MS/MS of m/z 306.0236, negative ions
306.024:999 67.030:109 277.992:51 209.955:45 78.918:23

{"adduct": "[M-H]-", "formula": "C13H14BrN3O", "diagnostic_ions": "78.918 = bromide", "name": "N-(4-bromo-3-methylphenyl)-1-ethyl-1H-pyrazole-5-carboxamide", "smiles": "CCn1nccc1C(=O)Nc1ccc(Br)c(C)c1", "instrument": "Orbitrap ID-X", "collision_energy": "NCE 20"}
